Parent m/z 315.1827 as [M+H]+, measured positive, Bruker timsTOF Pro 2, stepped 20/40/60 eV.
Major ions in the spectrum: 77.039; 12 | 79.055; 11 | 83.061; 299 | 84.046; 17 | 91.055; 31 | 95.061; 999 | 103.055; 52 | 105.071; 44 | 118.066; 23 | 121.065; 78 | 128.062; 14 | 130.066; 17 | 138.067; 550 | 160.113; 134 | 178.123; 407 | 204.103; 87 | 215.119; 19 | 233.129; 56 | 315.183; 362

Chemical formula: C17H22N4O2. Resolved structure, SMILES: CC1CN(C(=O)NCc2cnn(C)c2)CC(c2ccccc2)O1.
